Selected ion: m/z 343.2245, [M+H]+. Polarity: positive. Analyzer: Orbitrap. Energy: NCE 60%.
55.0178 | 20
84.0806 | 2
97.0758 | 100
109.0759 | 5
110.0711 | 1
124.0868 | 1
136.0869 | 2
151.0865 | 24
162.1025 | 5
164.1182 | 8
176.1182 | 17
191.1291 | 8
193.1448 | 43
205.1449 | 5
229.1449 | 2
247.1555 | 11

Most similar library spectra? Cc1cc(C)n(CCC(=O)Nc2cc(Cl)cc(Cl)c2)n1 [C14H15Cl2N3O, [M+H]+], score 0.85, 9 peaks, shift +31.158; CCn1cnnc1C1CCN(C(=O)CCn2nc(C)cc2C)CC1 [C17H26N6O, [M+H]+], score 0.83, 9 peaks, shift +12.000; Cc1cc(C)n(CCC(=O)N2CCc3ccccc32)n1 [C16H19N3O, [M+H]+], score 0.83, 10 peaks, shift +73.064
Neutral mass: 342.2168
Possible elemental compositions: C18H26N6O (+1.2 ppm), C16H31N4O2P (-3.6 ppm), C23H28F2 (+3.8 ppm), C17H31ClN4O (-4.1 ppm); 11 CHNOPSFCl formulas within 5 ppm
Which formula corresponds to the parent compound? C18H26N6O
What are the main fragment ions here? 247.1555 C13H19N4O+, 193.1448 C10H17N4+, 191.1291 C10H15N4+, 176.1182 C10H14N3+, 164.1182 C9H14N3+, 151.0865 C8H11N2O+, 97.0758 C5H9N2+, 55.0178 C3H3O+
Q: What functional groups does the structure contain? amide, piperidine, pyrazole
Name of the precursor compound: 1-[3-(5-CYCLOPROPYL-4H-1,2,4-TRIAZOL-3-YL)PIPERIDIN-1-YL]-3-(3,5-DIMETHYL-1H-PYRAZOL-1-YL)PROPAN-1-ONE
What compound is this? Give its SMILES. Cc1cc(C)n(CCC(=O)N2CCCC(c3n[nH]c(C4CC4)n3)C2)n1
